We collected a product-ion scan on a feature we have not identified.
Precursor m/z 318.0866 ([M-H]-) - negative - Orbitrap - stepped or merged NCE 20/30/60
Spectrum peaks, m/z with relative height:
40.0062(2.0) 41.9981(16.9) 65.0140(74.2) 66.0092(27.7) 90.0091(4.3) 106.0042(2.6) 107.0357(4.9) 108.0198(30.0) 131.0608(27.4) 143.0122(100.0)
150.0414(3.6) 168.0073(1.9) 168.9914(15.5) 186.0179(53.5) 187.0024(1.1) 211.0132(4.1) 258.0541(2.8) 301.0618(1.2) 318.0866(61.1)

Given [M-H]-, one obtains M = 318.0866 + 1.0073 = 319.0939 Da.
Mass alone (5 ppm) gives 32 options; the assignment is C13H14ClN7O, error -3.0 ppm, RDBE 10.
My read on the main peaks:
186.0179 C5H5ClN5O-, loss of C8H8N2
143.0122 C4H4ClN4-, loss of C9H9N3O
131.0608 C8H7N2-, loss of C5H6ClN5O
66.0092 C2N3-, loss of C11H13ClN4O
41.9981 CNO-, loss of C12H13ClN6; cyanate
Rough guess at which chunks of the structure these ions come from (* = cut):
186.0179 *NC(=O)c1nc(Cl)c(N)nc1N
143.0122 *c1nc(Cl)c(N)nc1N
131.0608 *C(N)=NCc1ccccc1
Based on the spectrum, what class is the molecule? Pyrazines
These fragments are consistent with Benzamil, C13H14ClN7O (NC(=NCc1ccccc1)NC(=O)c1nc(Cl)c(N)nc1N).
